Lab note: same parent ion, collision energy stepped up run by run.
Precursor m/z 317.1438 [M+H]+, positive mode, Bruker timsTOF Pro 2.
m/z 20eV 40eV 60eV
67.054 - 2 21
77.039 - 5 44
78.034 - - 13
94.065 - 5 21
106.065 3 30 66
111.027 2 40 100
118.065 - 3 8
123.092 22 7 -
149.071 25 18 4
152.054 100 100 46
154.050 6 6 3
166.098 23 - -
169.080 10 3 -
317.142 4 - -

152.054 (C8H10NS+) dominates at low energy and 111.027 (C6H7S+) at high energy.
{"fragments": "166.098 C8H12N3O+, 152.054 C8H10NS+, 149.071 C8H9N2O+, 123.092 C7H11N2+, 111.027 C6H7S+, 106.065 C7H8N+, 94.065 C6H8N+, 78.034 C5H4N+", "formula": "C16H20N4OS", "smiles": "Cc1nc2c(s1)C(NC(=O)NCCc1ccccn1)CCC2"}
